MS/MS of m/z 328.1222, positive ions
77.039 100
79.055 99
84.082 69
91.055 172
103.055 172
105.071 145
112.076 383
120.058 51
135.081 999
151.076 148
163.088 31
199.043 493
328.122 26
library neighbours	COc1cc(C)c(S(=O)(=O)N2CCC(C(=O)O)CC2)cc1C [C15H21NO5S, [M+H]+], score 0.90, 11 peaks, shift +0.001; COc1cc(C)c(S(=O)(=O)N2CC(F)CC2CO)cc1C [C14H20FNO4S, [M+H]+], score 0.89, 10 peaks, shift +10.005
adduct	[M+H]+
neutral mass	327.1140
formula	C15H21NO5S
fragments	199.043 C9H11O3S+; 135.081 C9H11O+; 112.076 C6H10NO+; 105.071 C8H9+; 103.055 C8H7+; 91.055 C7H7+; 84.082 C5H10N+; 77.039 C6H5+
diagnostic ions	77.039 = phenyl
smiles	COc1cc(C)c(S(=O)(=O)N(C)C2CC(C(=O)O)C2)c(C)c1
instrument	Bruker timsTOF Pro 2
collision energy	20/40/60 eV combined
ccs	167.9
